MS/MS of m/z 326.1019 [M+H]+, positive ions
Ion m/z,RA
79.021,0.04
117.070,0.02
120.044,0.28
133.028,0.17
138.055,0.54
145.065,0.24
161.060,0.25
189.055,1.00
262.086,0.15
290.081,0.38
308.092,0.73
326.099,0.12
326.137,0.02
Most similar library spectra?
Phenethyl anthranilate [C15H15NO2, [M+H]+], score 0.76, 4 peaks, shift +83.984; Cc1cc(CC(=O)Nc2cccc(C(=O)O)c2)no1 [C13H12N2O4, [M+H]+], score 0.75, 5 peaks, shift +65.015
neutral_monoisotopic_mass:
325.0950
What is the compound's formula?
C18H15NO5
Peak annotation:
308.092 C18H14NO4+; 290.081 C18H12NO3+; 189.055 C11H9O3+; 138.055 C7H8NO2+; 120.044 C7H6NO+
Can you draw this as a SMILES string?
CC1(C(=O)Nc2ccccc2C(=O)O)Cc2ccccc2C(=O)O1
Instrument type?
Orbitrap ID-X
Which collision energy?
15% (normalized)
